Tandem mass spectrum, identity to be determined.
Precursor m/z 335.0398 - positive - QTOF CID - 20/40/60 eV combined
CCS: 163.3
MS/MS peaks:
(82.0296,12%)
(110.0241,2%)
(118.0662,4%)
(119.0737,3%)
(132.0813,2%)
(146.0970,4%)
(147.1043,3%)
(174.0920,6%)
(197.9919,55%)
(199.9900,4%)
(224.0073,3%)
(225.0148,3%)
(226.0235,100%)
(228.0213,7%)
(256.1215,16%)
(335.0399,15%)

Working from [M+H]+: M = 335.0398 - 1.0073 = 334.0325 Da.
The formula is C15H15BrN2O2 (+2.5 ppm, RDBE 9).
Subformula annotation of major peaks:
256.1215 C15H16N2O2+, loss of a bromine radical (Br)
226.0235 C10H13BrN+, loss of C5H3NO2
197.9919 C8H9BrN+, loss of C7H7NO2
174.0920 C11H12NO+, loss of C4H4BrNO
82.0296 C4H4NO+, loss of C11H12BrNO
Substructure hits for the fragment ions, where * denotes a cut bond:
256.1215 *c1cc(C)cc2c1N(C(=O)Cc1ccon1)CCC2
226.0235 *N1CCCc2cc(C)cc(Br)c21
174.0920 *C(=O)N1CCCc2cc(C)cc(*)c21
82.0296 *Cc1ccon1
Final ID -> Cc1cc(Br)c2c(c1)CCCN2C(=O)Cc1ccon1 | C15H15BrN2O2
